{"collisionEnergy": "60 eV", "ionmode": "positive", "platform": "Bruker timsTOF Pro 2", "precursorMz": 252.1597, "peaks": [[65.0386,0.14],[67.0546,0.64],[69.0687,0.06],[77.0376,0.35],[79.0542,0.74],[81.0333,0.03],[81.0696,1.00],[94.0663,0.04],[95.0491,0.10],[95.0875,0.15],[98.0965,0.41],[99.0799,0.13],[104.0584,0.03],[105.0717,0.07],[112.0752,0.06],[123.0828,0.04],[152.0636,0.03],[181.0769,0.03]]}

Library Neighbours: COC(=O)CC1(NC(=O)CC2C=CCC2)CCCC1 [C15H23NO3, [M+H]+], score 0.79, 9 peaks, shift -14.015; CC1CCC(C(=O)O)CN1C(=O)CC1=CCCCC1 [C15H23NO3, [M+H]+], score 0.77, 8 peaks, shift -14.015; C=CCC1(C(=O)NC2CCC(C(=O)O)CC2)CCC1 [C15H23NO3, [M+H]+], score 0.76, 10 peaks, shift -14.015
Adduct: [M+H]+
Formula: C14H21NO3
Smiles: O=C(O)CC1(NC(=O)C2CC=CC2)CCCCC1
